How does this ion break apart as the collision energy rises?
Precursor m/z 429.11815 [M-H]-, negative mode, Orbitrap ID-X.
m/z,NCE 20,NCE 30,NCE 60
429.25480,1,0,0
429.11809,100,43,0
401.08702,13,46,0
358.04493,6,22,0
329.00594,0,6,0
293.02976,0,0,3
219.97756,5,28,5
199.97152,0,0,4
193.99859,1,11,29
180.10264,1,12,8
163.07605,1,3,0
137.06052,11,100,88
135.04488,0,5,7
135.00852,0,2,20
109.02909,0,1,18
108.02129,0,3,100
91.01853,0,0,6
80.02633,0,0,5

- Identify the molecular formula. C20H22ClF3N2O3
- Give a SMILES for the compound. CCOc1cccc(OCCN(C)C)c1C(=O)Nc1ccc(Cl)c(C(F)(F)F)c1
